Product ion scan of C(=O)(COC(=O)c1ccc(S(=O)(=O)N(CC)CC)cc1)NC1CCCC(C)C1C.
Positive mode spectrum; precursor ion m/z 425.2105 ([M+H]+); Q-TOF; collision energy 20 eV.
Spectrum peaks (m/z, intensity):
HIGH (over 30%): 240.0697
MID (5 to 30%): 111.1172, 242.0667, 298.0751, 315.1013, 425.2110
LOW (up to 5%): 128.1439
